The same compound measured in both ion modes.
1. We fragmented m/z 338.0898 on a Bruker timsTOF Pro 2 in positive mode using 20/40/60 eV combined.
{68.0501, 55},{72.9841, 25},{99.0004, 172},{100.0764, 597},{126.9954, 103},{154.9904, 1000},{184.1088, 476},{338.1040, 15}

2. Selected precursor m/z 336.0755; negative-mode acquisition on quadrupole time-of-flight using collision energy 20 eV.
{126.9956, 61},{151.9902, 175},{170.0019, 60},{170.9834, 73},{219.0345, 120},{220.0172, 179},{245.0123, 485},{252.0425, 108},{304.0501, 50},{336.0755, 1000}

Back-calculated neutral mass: 337.0825 from 338.0898 as [M+H]+; 337.0828 from 336.0755 as [M-H]-.
formula	C15H16ClN3O4
fragments	from the [M+H]+ precursor, 184.1088 C8H14N3O2+, 154.9904 C7H4ClO2+, 126.9954 C6H4ClO+, 100.0764 C5H10NO+, 99.0004 C5H4Cl+
smiles	COC1CC(c2nc(C)no2)N(C(=O)c2ccc(Cl)cc2O)C1
